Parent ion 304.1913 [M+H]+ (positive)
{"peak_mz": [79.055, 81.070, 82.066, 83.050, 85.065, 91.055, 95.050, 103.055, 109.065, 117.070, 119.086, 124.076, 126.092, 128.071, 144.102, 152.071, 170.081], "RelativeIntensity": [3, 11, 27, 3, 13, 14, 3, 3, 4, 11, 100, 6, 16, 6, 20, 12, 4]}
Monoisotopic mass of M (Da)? 303.1834. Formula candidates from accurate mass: C18H25NO3 (+1.9 ppm), C13H26ClN5O (+4.7 ppm), C13H25F4NO2 (+6.2 ppm), C15H29NO3S (-9.2 ppm); 12 CHNOPSFCl formulas within 10 ppm. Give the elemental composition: C18H25NO3. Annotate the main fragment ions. 144.102 C7H14NO2+; 119.086 C9H11+; 82.066 C5H8N+. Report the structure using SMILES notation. Cc1ccccc1C(C)CC(=O)N1CCC(CC(=O)O)CC1. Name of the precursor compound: 2-{1-[3-(2-methylphenyl)butanoyl]piperidin-4-yl}acetic acid. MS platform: Bruker timsTOF Pro 2. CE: 40 eV. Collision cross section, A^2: 175.7.
